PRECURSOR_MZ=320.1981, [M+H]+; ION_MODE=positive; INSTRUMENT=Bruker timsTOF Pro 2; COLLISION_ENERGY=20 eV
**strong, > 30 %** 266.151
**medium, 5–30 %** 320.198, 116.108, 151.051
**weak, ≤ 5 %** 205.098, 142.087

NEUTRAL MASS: 319.1896
CANDIDATE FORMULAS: C10H25N9OS (+1.7 ppm), C17H25N3O3 (+3.9 ppm), C14H29N3O3S (-6.7 ppm), C14H26F5NO (-8.2 ppm), C10H22FN9O2 (+8.7 ppm); 18 CHNOPSFCl formulas within 10 ppm
FORMULA: C17H25N3O3
FRAGMENTS: 266.151 C13H20N3O3+, 151.051 C7H7N2O2+, 116.108 C6H14NO+
GROUPS: urea, pyridine, morpholine
SMILES: CCC1CN(C(=O)NCc2ccnc(OCC3CC3)c2)CCO1
NAME: N-{[2-(cyclopropylmethoxy)pyridin-4-yl]methyl}-2-ethylmorpholine-4-carboxamide
